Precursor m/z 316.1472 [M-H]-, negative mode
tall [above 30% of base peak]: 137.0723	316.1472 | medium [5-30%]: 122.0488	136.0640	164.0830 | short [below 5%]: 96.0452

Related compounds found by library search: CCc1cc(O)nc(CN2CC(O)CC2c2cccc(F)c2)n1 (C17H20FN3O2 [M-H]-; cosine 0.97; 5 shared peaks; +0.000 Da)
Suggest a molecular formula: C17H20FN3O2
What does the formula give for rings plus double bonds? 9
Which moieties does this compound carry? alcohol, tertiary amine, benzene ring, pyrrolidine, pyrimidine, aryl fluoride
Report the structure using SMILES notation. CCc1cc(O)nc(CN2CC(O)CC2c2ccc(F)cc2)n1
MS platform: Bruker timsTOF Pro 2
Which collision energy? 20/40/60 eV combined
Collision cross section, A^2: 177.8
